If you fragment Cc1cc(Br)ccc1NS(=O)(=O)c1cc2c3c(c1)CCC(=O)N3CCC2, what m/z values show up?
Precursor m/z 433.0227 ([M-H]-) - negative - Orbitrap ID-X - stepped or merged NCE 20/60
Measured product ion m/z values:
{"mass_to_charge": [63.9619,78.9183,184.0761,186.0917,200.0710,202.0866,250.0535,433.0227],
 "i": [7,14,51,100,4,7,75,99],
 "label": ["O2S-","Br-","C12H10NO-","C12H12NO-","","","C12H12NO3S-","C19H18BrN2O3S-"]}
